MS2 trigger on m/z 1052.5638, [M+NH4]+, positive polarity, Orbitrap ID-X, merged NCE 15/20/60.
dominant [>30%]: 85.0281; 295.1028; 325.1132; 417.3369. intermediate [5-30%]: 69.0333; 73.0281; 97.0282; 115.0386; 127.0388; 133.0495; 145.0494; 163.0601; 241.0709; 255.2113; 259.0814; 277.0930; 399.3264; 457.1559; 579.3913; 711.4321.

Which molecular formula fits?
C50H82O22
Peak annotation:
417.3369 C27H45O3+, 145.0494 C6H9O4+, 85.0281 C4H5O2+
Classification:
Steroids and steroid derivatives / Steroidal glycosides
Biosynthetic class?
Terpenoids / Steroids
Annotated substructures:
alcohol, glycoside, steroid-type tetracycle
Give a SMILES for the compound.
CC1CCC2(OC1)OC1CC3C4CCC5CC(OC6OC(CO)C(OC7OC(COC8OCC(O)C(O)C8O)C(OC8OC(CO)C(O)C(O)C8O)C(O)C7O)C(O)C6O)CCC5(C)C4CCC3(C)C1C2C
Known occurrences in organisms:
Asparagus filicinus
